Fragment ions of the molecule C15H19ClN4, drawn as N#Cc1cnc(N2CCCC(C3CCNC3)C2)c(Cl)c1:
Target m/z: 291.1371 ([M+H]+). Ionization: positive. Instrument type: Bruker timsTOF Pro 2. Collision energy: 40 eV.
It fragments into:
<pre>
• [67.055,5%] "C5H7+"
• [79.055,5%] "C6H7+"
• [81.071,4%] "C6H9+"
• [82.066,5%] "C5H8N+"
• [93.071,4%] "C7H9+"
• [95.086,4%] "C7H11+"
• [96.081,5%] "C6H10N+"
• [109.102,5%] "C8H13+"
• [110.097,7%] "C7H12N+"
• [138.128,27%] "C9H16N+"
• [154.017,7%] "C6H5ClN3+"
• [166.017,100%] "C7H5ClN3+"
• [180.033,7%] "C8H7ClN3+"
• [192.033,7%] "C9H7ClN3+"
• [206.049,3%] "C10H9ClN3+"
• [291.138,22%] "C15H20ClN4+"
</pre>
